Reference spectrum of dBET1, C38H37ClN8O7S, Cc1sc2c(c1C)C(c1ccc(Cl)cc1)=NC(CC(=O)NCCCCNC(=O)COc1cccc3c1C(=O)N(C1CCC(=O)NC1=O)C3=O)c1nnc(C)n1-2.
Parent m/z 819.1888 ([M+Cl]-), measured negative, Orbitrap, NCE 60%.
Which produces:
[125.072,46]
[135.027,14]
[147.009,13]
[162.020,34]
[174.020,12]
[176.035,100]
[188.035,40]
[201.031,10]
[202.015,27]
[202.051,13]
[230.046,64]
[249.043,12]
[273.051,40]
[339.047,8]
[340.055,12]
[353.061,7]
